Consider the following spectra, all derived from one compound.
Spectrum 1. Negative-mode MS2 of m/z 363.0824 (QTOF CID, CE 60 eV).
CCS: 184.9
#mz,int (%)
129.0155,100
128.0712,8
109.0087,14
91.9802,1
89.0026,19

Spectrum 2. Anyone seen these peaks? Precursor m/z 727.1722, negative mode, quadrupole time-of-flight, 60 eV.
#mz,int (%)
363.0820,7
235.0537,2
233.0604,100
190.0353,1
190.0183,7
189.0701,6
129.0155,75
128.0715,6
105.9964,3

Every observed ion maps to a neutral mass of 364.0897 from 363.0824 as [M-H]-, 364.0897 from 727.1722 as [2M-H]-.
Elemental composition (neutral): C14H18F2N2O5S
Peak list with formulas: from the [M-H]- precursor, 129.0155 C6H3F2O-, 128.0712 C6H10NO2-, 89.0026 C6HO-
Suggested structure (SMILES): O=C(O)C1CCN(S(=O)(=O)NCCOc2ccc(F)cc2F)CC1
